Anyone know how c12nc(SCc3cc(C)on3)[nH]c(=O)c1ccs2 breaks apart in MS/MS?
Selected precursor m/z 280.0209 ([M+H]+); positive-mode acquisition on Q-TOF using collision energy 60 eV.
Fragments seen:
66.034 52 C4H4N+
68.979 229
79.029 268
81.987 38
82.995 452
93.045 53
95.991 199 C4H2NS+
96.044 55 C5H6NO+
98.006 104 C4H4NS+
110.007 999 C5H4NS+
110.990 354 C5H3OS+
122.007 35
124.993 91
126.001 585 C5H4NOS+
136.023 47
138.001 863
139.997 31
150.997 272 C6H3N2OS+
167.957 145 C6H2NOS2+
